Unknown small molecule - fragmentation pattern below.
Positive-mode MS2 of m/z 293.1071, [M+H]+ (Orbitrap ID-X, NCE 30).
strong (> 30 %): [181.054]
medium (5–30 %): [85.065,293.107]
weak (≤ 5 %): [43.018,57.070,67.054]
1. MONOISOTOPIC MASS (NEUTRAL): 292.0994
2. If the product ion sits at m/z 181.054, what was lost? C6H8O2
3. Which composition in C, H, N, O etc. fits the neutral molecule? C13H16N4O2S
4. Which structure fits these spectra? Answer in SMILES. Cn1cc(-c2csc(NC(=O)C3CCOCC3)n2)cn1
